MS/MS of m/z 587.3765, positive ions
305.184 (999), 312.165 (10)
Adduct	[2M+Na]+
Neutral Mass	282.1943
Formula	C15H26N2O3
Fragments	305.184 C15H26N2NaO3+
Instrument	Bruker timsTOF Pro 2
Collision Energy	20 eV
Ccs	237.1
